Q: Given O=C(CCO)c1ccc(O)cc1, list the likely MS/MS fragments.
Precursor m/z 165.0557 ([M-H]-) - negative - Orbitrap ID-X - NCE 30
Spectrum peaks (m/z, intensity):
[165.0548] 2;
[135.0443] 100;
[93.0340] 9 C6H5O-
